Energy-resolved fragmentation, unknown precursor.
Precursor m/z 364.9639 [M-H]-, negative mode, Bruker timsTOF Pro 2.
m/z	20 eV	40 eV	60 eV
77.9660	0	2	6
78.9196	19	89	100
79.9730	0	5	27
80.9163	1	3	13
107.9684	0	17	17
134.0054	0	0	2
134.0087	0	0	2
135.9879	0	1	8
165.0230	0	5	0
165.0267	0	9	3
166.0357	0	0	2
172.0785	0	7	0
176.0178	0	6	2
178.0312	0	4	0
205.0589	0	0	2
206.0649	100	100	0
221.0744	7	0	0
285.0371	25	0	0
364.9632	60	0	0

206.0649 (C11H12NOS-) is most intense at low collision energy but is overtaken by 78.9196 (Br-) at high collision energy.
{"fragments": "285.0371 C11H13N2O3S2-, 206.0649 C11H12NOS-, 78.9196 Br-", "formula": "C11H15BrN2O3S2", "smiles": "C=C(C)CN(CC)C(=O)c1cc(S(N)(=O)=O)c(Br)s1"}
